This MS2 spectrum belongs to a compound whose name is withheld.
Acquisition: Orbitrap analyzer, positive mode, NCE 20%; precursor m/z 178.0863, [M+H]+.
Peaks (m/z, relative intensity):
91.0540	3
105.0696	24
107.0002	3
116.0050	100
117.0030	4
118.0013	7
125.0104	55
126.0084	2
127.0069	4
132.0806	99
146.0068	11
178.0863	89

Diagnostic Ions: 91.0540 = benzyl/tropylium
Formula: C10H11NO2
Smiles: c12ccccc1CN(CC(=O)O)C2
